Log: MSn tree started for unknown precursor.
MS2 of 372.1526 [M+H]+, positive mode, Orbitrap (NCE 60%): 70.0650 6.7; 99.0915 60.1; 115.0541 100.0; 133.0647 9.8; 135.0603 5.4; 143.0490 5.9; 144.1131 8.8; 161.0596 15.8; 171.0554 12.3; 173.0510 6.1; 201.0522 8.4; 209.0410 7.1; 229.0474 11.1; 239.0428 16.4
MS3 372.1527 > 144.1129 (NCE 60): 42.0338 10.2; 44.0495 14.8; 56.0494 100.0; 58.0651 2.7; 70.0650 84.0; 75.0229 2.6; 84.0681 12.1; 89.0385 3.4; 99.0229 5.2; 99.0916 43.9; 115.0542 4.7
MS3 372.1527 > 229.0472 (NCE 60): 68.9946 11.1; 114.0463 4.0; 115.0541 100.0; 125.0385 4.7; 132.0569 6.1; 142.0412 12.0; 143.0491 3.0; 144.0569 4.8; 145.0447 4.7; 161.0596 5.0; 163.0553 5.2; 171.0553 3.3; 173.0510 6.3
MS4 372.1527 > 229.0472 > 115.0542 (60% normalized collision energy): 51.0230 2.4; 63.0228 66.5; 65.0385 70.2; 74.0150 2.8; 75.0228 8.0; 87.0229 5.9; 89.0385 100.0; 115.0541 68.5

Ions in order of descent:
C17H21F3N3O3+ -(C11H7F3O2)-> C6H14N3O+
C17H21F3N3O3+ -(C6H13N3O)-> C11H8F3O2+ -(C2HF3O2)-> C9H7+
Formula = C17H20F3N3O3
Smiles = NC(=O)CN1CCN(C(=O)C2CC2c2ccc(OC(F)(F)F)cc2)CC1
